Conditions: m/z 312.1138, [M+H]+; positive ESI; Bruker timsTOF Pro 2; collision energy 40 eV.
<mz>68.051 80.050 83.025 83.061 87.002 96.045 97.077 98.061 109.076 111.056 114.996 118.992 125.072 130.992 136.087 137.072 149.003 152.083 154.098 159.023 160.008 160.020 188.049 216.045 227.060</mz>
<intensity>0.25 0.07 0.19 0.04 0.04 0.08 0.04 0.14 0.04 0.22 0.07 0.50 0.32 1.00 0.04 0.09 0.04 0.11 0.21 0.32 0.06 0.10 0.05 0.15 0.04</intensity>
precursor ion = C12H18N5O3S+
formula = C12H17N5O3S
groups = sulfonamide, pyrrolidine, pyrazole
smiles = CCn1nccc1S(=O)(=O)N1CCC(c2nc(C)no2)C1
